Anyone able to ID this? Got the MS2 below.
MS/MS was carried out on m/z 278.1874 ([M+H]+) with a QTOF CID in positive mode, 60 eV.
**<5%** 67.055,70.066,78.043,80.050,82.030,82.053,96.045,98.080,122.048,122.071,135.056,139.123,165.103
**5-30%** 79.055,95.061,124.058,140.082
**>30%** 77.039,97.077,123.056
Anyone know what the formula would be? C15H23N3O2
What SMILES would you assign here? CCCn1nc(C)c(C(=O)NC2C=CC(CO)C2)c1C
